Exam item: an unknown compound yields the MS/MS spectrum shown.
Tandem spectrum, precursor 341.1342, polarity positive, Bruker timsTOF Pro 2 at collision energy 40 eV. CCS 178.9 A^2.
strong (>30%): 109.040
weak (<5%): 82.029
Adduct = [M+H]+
Formula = C14H15F3N6O
Smiles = Cn1cc(C(=O)N2CCN(c3nccc(C(F)(F)F)n3)CC2)cn1
